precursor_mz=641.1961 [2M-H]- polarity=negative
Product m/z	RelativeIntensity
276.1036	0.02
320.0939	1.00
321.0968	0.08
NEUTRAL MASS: 321.1013
FORMULA: C16H16FNO5
INSTRUMENT: Bruker timsTOF Pro 2
COLLISION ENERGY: 20 eV
CCS: 244.3
